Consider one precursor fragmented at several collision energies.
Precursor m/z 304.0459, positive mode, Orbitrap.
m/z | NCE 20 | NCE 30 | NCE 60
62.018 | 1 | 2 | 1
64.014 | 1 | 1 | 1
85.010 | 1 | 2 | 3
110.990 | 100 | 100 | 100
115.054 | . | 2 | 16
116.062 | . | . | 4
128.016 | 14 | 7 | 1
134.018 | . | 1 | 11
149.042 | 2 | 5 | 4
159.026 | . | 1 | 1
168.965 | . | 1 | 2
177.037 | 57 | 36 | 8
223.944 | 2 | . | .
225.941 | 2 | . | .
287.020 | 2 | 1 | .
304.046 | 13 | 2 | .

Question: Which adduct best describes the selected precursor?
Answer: [M+H]+
Question: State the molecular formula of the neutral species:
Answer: C15H13NO2S2
Question: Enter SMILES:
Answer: O=C(NCCc1ccc(-c2ccoc2)s1)c1ccsc1
